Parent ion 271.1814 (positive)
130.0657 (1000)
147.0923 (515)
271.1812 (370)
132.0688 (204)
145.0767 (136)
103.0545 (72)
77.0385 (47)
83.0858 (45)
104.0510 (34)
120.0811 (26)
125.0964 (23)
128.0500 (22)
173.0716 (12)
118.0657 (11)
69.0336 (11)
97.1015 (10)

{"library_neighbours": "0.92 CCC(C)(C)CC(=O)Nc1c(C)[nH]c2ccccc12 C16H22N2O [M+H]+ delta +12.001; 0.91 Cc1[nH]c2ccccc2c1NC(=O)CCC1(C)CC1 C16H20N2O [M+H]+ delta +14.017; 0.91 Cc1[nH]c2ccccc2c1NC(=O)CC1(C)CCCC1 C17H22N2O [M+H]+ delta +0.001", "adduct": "[M+H]+", "candidate_formulas": "C9H24ClFN6 (+2.3 ppm), C15H27O2P (-2.8 ppm), C17H22N2O (+3.4 ppm), C12H22F4N2 (+8.2 ppm); 11 CHNOPSFCl formulas within 10 ppm", "formula": "C17H22N2O", "fragments": "147.0923 C9H11N2+; 145.0767 C9H9N2+; 132.0688 C8H8N2+; 130.0657 C9H8N+; 77.0385 C6H5+", "smiles": "C=CCC(C)(C)CC(=O)Nc1c(C)[nH]c2ccccc12", "instrument": "Bruker timsTOF Pro 2", "collision_energy": "20/40/60 eV combined", "ccs": "165.8"}
